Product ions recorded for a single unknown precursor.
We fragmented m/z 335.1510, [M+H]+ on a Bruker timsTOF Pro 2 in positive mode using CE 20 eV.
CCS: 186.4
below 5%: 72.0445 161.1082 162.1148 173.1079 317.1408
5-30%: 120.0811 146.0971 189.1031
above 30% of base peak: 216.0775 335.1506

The [M+H]+ assignment implies a neutral mass of 335.1510 - 1.0073 = 334.1437 Da.
Taking C19H18N4O2 from the 57 candidates at 10 ppm (+2.2 ppm error, RDBE 13).
Fragment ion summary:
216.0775 C11H10N3O2+, loss of C8H9N
189.1031 C11H13N2O+, loss of C8H6N2O
161.1082 C10H13N2+, loss of C9H6N2O2
146.0971 C10H12N+, loss of C9H7N3O2
120.0811 C8H10N+, loss of C11H9N3O2
Candidate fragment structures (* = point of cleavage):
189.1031 *C(=O)N1CCN(C)c2ccccc2C1
161.1082 *N1CCN(C)c2ccccc2C1
146.0971 *CCN(C)c1ccccc1C*
So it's CN1CCN(C(=O)C(=O)Nc2cccc(C#N)c2)Cc2ccccc21, which fits C19H18N4O2.
